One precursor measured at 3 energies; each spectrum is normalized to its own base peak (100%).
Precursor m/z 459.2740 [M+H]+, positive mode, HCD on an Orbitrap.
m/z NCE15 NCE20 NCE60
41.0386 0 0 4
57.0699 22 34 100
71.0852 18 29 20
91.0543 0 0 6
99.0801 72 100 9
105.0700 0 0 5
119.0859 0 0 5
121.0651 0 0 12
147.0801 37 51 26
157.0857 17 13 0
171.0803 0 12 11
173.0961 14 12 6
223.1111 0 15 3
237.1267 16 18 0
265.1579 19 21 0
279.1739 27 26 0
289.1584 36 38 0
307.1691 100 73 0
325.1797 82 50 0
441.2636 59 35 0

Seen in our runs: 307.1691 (C21H23O2+) tops the low-energy scan, 57.0699 (C4H9+) tops the high-energy scan.
1. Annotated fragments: 441.2636 C27H37O5+, 325.1797 C21H25O3+, 307.1691 C21H23O2+, 289.1584 C21H21O+, 279.1739 C20H23O+, 265.1579 C19H21O+, 237.1267 C17H17O+, 223.1111 C16H15O+
2. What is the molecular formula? C27H38O6
3. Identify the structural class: Lipids and lipid-like molecules > Steroids and steroid derivatives > Pregnane steroids
4. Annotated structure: CC(C)(C)CC(=O)OCC(=O)C1(O)CCC2C3CCC4=CC(=O)C=CC4(C)C3C(O)CC21C
5. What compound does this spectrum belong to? prednisolone tebutate
